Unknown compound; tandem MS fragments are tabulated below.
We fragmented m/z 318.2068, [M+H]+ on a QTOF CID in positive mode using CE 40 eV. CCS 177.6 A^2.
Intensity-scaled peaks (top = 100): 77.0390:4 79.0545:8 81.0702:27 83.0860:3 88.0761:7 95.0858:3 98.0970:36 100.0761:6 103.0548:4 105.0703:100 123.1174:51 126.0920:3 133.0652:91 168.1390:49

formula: C19H27NO3
name: 2-(4-hydroxycyclohexyl)-2-methyl-N-(2-methyl-2,3-dihydro-1-benzofuran-3-yl)propanamide
smiles: N(C(=O)C(C)(C)C1CCC(O)CC1)C1c2ccccc2OC1C
